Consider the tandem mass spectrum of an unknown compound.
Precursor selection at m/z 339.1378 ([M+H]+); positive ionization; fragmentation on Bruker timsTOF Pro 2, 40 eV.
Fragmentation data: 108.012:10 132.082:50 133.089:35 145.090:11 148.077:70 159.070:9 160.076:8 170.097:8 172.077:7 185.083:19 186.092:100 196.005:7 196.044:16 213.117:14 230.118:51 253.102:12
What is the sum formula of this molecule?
C16H22N2O4S
Report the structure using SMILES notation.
CN(C)S(=O)(=O)c1ccc2c(c1)CCCN2C(=O)C1CCOC1
What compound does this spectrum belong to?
N,N-dimethyl-1-(oxolane-3-carbonyl)-1,2,3,4-tetrahydroquinoline-6-sulfonamide
